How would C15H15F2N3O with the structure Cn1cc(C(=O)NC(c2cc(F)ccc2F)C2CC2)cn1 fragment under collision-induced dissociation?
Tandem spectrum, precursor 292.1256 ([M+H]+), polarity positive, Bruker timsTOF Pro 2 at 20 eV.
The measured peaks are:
mz,intensity,formula
167.0675,999,C10H9F2+
109.0400,855,C5H5N2O+
292.1258,523,C15H16F2N3O+
126.0668,59,C5H8N3O+
127.0360,59,C7H5F2+
CCS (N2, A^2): 164.7
